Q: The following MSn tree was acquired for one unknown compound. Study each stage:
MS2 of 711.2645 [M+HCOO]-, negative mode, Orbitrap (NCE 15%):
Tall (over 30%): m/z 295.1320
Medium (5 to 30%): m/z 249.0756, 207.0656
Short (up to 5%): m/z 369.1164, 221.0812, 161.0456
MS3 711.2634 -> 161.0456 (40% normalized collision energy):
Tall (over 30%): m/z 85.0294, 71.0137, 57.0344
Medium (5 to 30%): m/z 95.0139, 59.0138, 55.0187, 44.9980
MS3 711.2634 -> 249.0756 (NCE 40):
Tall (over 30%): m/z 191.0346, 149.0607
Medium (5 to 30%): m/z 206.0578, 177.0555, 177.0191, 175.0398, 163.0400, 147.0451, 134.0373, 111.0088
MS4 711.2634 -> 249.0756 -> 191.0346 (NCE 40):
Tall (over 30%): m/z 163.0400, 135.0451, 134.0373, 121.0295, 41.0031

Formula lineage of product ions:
C37H43O14- -(C31H34O9)-> C6H9O5-
C37H43O14- -(C24H30O9)-> C13H13O5- -(C3H6O)-> C10H7O4-
1. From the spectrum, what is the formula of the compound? C36H42O12
2. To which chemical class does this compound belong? Diarylheptanoids / Linear diarylheptanoids
3. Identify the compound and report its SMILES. COc1ccc(C=CC(=O)OCC2OC(OC(CCc3ccc(O)cc3)CC(=O)CCc3ccc(O)cc3)C(O)C(O)C2O)cc1OC
